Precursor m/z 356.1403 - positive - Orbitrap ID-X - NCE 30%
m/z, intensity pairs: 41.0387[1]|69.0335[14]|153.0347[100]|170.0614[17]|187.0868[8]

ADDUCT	[M+H]+
NEUTRAL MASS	355.1332
PRECURSOR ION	C19H19FN3O3+
FRAGMENTS	187.0868 C11H11N2O+; 170.0614 C8H9FNO2+; 153.0347 C8H6FO2+; 69.0335 C4H5O+
FORMULA	C19H18FN3O3
GROUPS	amide, methoxy, benzene ring, aryl fluoride
SMILES	COc1ccc(C(=O)NCC(C)c2nc(-c3ccccc3)no2)c(F)c1
